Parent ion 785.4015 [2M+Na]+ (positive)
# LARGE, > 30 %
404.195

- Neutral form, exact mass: 381.2052
- Suggest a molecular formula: C22H27N3O3
- Instrument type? Bruker timsTOF Pro 2
- Energy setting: 40 eV
- CCS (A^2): 283.2
